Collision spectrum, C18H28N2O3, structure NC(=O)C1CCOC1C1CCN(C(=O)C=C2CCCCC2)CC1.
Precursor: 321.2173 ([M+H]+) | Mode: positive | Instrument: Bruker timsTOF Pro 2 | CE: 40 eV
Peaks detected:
79.0540:5 C6H7+, 81.0338:7 C5H5O+, 91.0562:3 C7H7+, 93.0710:4 C7H9+, 95.0861:38 C7H11+, 110.0965:4 C7H12N+, 123.0809:100 C8H11O+, 137.0969:3 C9H13O+, 153.0918:6 C9H13O2+, 170.1150:3, 182.1177:55 C10H16NO2+, 199.1443:92 C10H19N2O2+
CCS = 181.2
